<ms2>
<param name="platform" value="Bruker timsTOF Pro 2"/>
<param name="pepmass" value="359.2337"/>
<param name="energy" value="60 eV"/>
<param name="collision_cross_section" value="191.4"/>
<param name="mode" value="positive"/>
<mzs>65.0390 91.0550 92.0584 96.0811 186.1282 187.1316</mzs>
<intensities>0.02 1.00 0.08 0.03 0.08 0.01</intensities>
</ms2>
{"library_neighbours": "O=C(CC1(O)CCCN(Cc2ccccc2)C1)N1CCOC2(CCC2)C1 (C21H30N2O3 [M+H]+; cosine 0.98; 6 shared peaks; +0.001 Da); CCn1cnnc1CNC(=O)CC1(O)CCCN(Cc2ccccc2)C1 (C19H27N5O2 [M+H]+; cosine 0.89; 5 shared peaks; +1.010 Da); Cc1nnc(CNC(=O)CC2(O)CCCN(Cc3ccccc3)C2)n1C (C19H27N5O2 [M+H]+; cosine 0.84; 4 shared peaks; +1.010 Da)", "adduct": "[M+H]+", "neutral_mass": "358.2256", "candidate_formulas": "C21H30N2O3 (+2.2 ppm), C18H34ClF3O (+3.9 ppm), C15H32F2N2O5 (-4.2 ppm), C16H31ClN6O (+4.6 ppm); 29 CHNOPSFCl formulas within 10 ppm", "formula": "C21H30N2O3", "smiles": "O=C(CC1(O)CCCN(Cc2ccccc2)C1)N1CC2(CCCOC2)C1"}
